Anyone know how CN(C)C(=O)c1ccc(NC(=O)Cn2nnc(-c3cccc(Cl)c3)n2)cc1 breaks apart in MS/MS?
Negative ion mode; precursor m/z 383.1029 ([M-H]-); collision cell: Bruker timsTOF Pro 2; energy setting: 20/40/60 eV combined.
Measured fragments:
m/e	Relative intensity	Annotation
135.996	71
138.011	17
151.007	72
163.088	12	C9H11N2O-
179.013	66	C7H4ClN4-
193.029	77	C8H6ClN4-
218.092	3
355.097	9
383.103	100	C18H16ClN6O2-
